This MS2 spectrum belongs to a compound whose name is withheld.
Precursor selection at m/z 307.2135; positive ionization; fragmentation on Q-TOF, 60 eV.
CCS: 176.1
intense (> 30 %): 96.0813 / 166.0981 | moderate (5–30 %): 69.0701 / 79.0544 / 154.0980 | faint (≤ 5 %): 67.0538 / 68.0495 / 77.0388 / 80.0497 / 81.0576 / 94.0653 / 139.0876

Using [M+H]+, the arithmetic 307.2135 - 1.0073 gives 306.2062 Da for M.
For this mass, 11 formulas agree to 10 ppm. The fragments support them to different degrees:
C9H26N10S -0.1 ppm, 98%
C13H27FN4O3 -1.6 ppm, 90%
C16H26N4O2 +2.1 ppm, 100%
C14H31N2O3P -3.3 ppm, 92%
C11H27ClN8 +4.9 ppm, 90%
Candidates C16H26N4O2 and C9H26N10S explain the spectrum equally; C16H26N4O2 is correct (+2.1 ppm, RDBE 6).
What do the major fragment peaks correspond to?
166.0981 C8H12N3O+, loss of C8H15NO
154.0980 C7H12N3O+, loss of C9H15NO
96.0813 C6H10N+, loss of C10H17N3O2
94.0653 C6H8N+, loss of C10H19N3O2
79.0544 C6H7+, loss of C10H20N4O2
77.0388 C6H5+, loss of C10H22N4O2
69.0701 C5H9+, loss of C11H18N4O2
Fragment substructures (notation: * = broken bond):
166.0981 *Cn1nc2n(c1=O)CCCCC2
154.0980 *n1nc2n(c1=O)CCCCC2
69.0701 *CCCCC*
Answer: N-cyclobutyl-2-{3-oxo-2H,3H,5H,6H,7H,8H,9H-[1,2,4]triazolo[4,3-a]azepin-2-yl}-N-(propan-2-yl)acetamide; C16H26N4O2; CC(C)N(C(=O)Cn1nc2n(c1=O)CCCCC2)C1CCC1
